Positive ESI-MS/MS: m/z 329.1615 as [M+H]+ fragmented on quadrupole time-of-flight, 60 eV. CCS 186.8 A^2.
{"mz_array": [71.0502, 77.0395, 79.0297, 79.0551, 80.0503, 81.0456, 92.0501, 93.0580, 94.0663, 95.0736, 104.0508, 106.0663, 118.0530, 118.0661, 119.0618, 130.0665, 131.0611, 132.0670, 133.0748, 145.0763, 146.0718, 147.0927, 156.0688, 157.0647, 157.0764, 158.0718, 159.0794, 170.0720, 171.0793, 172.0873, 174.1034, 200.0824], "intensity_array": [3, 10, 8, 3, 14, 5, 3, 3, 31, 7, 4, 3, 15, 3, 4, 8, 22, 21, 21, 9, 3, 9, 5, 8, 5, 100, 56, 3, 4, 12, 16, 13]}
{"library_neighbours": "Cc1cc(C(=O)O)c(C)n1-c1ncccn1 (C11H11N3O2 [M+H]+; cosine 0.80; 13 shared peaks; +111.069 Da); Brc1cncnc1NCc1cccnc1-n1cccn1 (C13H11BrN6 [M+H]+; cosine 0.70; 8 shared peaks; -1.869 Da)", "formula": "C17H20N4O3", "groups": "ester; amide; methoxy", "smiles": "COC(=O)C1CC(NC(=O)c2cc(C)n(-c3cnccn3)c2C)C1"}
